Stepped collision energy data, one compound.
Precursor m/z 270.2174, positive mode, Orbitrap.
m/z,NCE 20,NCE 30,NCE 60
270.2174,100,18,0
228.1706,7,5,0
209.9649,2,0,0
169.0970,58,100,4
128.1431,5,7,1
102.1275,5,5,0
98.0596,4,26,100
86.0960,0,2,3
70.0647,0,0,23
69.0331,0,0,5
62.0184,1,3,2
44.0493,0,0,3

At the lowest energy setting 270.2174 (C14H28N3O2+) is the base peak; at the highest, 98.0596 (C5H8NO+) is.
Adduct: [M+H]+
Candidate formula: C14H27N3O2
Class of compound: Amino acids, peptides, and analogues
Annotation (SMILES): CC(C)N(CCNC(=O)CN1CCCC1=O)C(C)C
What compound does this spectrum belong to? pramiracetam
